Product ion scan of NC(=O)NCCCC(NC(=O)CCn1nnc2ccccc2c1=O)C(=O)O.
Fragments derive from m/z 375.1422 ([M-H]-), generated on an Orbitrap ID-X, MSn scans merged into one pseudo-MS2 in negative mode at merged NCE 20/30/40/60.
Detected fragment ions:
{"ms2": [[41.9982, 13], [50.0033, 7], [54.0346, 4], [55.0186, 5], [70.0295, 15], [83.0611, 27], [85.0768, 7], [90.0345, 35], [118.0294, 35], [124.0763, 4], [131.0819, 4], [141.1027, 100], [146.0352, 39], [185.0920, 60], [228.0971, 23], [332.1341, 9]]}
